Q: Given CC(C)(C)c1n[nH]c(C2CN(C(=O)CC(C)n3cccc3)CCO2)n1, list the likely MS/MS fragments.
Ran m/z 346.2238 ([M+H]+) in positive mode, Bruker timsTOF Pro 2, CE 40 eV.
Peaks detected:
strong (>30%): 94.0657 [C6H8N+] 168.1137 [C8H14N3O+] 211.1558 [C10H19N4O+]
medium (5-30%): 140.1189 [C7H14N3+] 217.1453 [C12H17N4+] 237.1351 [C11H17N4O2+] 243.1605 [C14H19N4+] 279.1819 [C14H23N4O2+]
weak (<5%): 78.0342 [C5H4N+] 86.0604 [C4H8NO+] 136.0769 [C8H10NO+] 152.1186 [C8H14N3+] 166.0982 [C8H12N3O+] 193.1454 [C10H17N4+] 208.1450 273.1711
